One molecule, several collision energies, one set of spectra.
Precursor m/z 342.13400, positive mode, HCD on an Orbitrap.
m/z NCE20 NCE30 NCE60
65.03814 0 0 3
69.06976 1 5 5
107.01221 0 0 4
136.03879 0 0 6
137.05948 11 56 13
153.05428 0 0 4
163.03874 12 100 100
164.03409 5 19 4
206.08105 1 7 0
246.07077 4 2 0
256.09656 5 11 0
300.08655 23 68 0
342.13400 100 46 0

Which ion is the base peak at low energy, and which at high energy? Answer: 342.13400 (C19H20NO5+) and 163.03874 (C9H7O3+), respectively.
What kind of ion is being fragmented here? [M+H]+. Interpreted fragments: 300.08655 C16H14NO5+, 256.09656 C15H14NO3+, 164.03409 C8H6NO3+, 163.03874 C9H7O3+, 137.05948 C8H9O2+. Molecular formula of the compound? C19H19NO5. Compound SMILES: c1(C(=O)Nc2ccc(C(=O)OC(C)C)cc2)ccc2c(c1)OCCO2. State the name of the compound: isopropyl 4-[(2,3-dihydro-1,4-benzodioxin-6-ylcarbonyl)amino]benzoate.
